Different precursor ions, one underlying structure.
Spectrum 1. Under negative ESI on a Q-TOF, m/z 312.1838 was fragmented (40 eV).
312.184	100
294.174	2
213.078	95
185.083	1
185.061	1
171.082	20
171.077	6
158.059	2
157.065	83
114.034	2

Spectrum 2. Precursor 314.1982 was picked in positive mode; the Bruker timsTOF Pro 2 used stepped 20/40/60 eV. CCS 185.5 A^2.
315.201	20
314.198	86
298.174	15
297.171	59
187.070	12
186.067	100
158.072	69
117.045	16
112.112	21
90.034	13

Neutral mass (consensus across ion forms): 313.1911 from 312.1838 as [M-H]-, 313.1909 from 314.1982 as [M+H]+
{"formula": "C17H23N5O", "fragments": "from the [M+H]+ precursor, 297.171 C17H21N4O+, 186.067 C10H8N3O+, 158.072 C9H8N3+, 112.112 C7H14N+, 90.034 C6H4N+", "smiles": "Cc1nnc(-c2ccc(C(=O)N3CCCC(C)C3CN)cc2)[nH]1", "name": "1-{3-methyl-1-[4-(5-methyl-4H-1,2,4-triazol-3-yl)benzoyl]piperidin-2-yl}methanamine"}
